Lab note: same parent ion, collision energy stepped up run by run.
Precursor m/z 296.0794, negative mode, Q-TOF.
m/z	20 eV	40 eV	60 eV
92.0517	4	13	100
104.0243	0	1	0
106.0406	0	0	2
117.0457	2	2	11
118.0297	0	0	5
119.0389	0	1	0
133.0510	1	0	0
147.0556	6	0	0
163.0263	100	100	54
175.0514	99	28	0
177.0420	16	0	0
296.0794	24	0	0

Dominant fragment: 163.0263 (C6H3N4O2-) at low energy, 92.0517 (C6H6N-) at high energy.
PRECURSOR_TYPE:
[M-H]-
Annotate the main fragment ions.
177.0420 C7H5N4O2-; 163.0263 C6H3N4O2-; 92.0517 C6H6N-
Suggest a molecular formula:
C14H11N5O3
Tentative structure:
O=C(Cn1c(-c2cnccn2)noc1=O)Nc1ccccc1
